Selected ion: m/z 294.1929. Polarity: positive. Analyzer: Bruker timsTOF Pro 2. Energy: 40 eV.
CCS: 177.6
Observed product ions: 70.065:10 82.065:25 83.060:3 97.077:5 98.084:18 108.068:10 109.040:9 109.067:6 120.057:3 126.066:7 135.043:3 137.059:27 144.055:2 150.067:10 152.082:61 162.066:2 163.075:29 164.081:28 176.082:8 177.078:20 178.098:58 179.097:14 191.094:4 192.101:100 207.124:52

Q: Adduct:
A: [M+H]+
Q: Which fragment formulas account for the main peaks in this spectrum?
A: 152.082 C7H10N3O+; 108.068 C6H8N2+; 98.084 C5H10N2+; 82.065 C5H8N+; 70.065 C4H8N+
Q: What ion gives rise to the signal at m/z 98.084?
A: C5H10N2+
Q: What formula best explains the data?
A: C14H23N5O2
Q: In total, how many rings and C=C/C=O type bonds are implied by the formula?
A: 6
Q: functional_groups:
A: amide, methoxy, tertiary amine, aniline nitrogen, piperazine
Q: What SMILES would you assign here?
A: CCCNC(=O)CN1CCN(c2cncc(OC)n2)CC1
